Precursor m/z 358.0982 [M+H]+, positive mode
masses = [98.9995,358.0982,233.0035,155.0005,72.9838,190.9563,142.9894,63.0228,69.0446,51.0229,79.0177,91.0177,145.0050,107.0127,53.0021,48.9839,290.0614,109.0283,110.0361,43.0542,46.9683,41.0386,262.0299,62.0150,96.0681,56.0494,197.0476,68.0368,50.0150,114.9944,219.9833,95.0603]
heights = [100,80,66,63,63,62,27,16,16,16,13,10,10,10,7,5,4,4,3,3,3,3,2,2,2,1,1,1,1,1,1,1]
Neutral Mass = 357.0914
Formula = C15H20ClN3O3S
Smiles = n1(CCCNS(=O)(=O)c2ccc(Cl)c(OCCC)c2)ccnc1
Instrument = Orbitrap ID-X, MSn scans merged into one pseudo-MS2
Collision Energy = merged NCE 20/40/45/60
